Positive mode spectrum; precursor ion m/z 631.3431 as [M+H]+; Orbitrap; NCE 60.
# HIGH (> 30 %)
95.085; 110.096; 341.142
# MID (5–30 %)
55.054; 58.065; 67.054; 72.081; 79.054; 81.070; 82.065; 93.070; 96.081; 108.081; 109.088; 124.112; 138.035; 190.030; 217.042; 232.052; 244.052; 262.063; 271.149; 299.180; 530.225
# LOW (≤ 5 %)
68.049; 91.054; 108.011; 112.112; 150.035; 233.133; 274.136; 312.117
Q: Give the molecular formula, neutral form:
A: C32H47FN6O4S
Q: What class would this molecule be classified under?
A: Organic oxygen compounds > Organooxygen compounds > Ethers
Q: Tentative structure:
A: CC(C)N(C(=O)c1cc(F)ccc1Oc1cncnc1N1CC2(CCN(CC3CCC(NS(C)(=O)=O)CC3)CC2)C1)C(C)C
